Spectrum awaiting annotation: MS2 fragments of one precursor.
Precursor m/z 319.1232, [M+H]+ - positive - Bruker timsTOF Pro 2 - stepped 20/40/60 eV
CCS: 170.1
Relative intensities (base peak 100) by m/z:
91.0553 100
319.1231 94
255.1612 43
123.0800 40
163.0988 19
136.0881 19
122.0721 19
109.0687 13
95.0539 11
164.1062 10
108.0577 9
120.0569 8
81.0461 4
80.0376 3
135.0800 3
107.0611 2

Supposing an [M+H]+ ion, M works out to 319.1232 - 1.0073 = 318.1159 Da.
58 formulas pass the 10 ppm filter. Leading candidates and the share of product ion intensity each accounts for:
C12H19FN4O3S -0.8 ppm, 100%
C13H23N2O3PS -2.4 ppm, 100%
C15H18N4O2S +2.8 ppm, 100%
Parsimony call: C15H18N4O2S (+2.8 ppm, RDBE 9) beats C12H19FN4O3S, which covers the fragments equally but needs more heteroatom kinds.
Explained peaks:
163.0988 C8H11N4+, loss of C7H8O2S
136.0881 C7H10N3+, loss of C8H9NO2S
122.0721 C6H8N3+, loss of C9H11NO2S
120.0569 C6H6N3+, loss of C9H13NO2S
91.0553 C7H7+, loss of C8H12N4O2S; benzyl/tropylium
81.0461 C4H5N2+, loss of C11H14N2O2S
80.0376 C4H4N2+, loss of C11H15N2O2S
Result: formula C15H18N4O2S, SMILES O=S(=O)(Cc1ccccc1)N1CCN(c2cnccn2)CC1
